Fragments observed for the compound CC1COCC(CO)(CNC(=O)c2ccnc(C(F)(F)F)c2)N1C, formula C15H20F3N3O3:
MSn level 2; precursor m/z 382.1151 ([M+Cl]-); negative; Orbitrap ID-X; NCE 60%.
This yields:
strong (>30%): 41.998 [CNO-] 57.034 [C3H5O-] 142.087 [C7H12NO2-] 146.022 [C6H3F3N-]
